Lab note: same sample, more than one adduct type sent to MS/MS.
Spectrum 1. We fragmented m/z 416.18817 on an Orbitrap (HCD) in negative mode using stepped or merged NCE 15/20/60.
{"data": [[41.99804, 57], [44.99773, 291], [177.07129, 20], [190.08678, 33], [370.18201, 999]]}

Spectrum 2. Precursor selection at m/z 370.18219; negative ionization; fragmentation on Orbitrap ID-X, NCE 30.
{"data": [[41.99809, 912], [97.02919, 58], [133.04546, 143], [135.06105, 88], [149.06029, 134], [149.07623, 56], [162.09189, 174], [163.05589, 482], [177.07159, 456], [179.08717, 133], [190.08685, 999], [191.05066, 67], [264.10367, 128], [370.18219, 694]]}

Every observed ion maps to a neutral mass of 371.1900 from 416.18817 as [M+HCOO]-; 371.1895 from 370.18219 as [M-H]-.
FORMULA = C22H26FNO3
FRAGMENTS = from the [M-H]- precursor, 190.08685 C11H12NO2-, 177.07159 C11H10FO-, 162.09189 C10H12NO-, 133.04546 C9H6F-, 41.99809 CNO-
SMILES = C(=O)(NCC(O)c1cc(C)cc(C)c1)C1(c2ccc(F)cc2)CCOCC1
